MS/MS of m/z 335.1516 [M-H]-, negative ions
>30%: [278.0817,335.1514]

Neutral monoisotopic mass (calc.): 336.1586
Which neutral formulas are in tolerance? C19H20N4O2 (+0.7 ppm), C9H18F2N10O2 (+1.9 ppm), C14H23F3N4S (-2.0 ppm), C17H25N2O3P (-4.2 ppm), C18H24O6 (+4.7 ppm); 44 CHNOPSFCl formulas within 10 ppm
So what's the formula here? C19H20N4O2
Exercise: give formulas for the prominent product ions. 278.0817 C15H10N4O2-
Can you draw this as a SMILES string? CCC(C)Oc1ccc(NC(=O)c2ccc(-n3cnnc3)cc2)cc1
Instrument: Bruker timsTOF Pro 2
Collision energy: 20 eV
Collision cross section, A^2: 194.9
